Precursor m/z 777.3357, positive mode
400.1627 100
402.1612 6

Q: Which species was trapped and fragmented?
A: [2M+Na]+
Q: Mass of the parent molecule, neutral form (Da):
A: 377.1731
Q: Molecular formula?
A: C17H24ClN7O
Q: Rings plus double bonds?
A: 9
Q: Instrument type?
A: Bruker timsTOF Pro 2
Q: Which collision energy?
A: 20 eV
Q: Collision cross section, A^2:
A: 273.5
